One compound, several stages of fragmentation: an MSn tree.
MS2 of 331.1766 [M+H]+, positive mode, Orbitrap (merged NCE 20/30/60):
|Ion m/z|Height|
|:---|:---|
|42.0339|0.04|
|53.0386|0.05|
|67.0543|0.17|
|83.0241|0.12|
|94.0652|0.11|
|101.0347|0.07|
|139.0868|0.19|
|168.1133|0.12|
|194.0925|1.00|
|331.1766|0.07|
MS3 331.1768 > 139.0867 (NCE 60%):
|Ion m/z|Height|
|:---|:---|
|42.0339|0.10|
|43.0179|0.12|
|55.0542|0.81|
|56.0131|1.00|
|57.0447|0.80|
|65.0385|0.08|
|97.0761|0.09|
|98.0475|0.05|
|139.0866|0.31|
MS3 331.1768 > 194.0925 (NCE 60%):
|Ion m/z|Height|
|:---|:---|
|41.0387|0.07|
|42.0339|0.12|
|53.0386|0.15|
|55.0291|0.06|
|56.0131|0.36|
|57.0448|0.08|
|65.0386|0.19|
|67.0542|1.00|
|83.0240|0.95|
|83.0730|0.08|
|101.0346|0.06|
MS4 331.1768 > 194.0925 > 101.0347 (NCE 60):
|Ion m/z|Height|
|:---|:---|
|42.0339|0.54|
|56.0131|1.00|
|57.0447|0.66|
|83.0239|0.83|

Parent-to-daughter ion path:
C17H23N4O3+ -(C10H12N2O2)-> C7H11N2O+
C17H23N4O3+ -(C8H11NO)-> C9H12N3O2+
Formula: C17H22N4O3
Smiles: CCOc1ccc(NC(=O)N2CCCC(c3nnc(C)o3)C2)cc1
